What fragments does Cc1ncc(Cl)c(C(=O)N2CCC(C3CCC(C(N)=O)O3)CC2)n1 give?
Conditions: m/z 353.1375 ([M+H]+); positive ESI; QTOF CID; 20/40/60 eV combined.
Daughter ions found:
353.138=100% [C16H22ClN4O3+]
127.006=72% [C5H4ClN2+]
308.116=31% [C15H19ClN3O2+]
184.028=28% [C7H7ClN3O+]
91.055=22% [C7H7+]
119.086=18% [C9H11+]
155.001=17% [C6H4ClN2O+]
99.995=12%
172.028=12% [C6H7ClN3O+]
93.070=12% [C7H9+]
164.107=12% [C10H14NO+]
77.039=6% [C6H5+]
CCS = 173.9
